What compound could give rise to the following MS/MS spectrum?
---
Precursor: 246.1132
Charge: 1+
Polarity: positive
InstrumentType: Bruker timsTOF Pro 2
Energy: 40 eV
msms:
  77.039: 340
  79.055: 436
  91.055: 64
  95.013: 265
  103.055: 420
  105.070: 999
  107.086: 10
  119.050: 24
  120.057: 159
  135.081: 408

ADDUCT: [M+H]+
FORMULA: C14H15NO3
SMILES: O(C)c1ccccc1CCNC(=O)c1ccco1
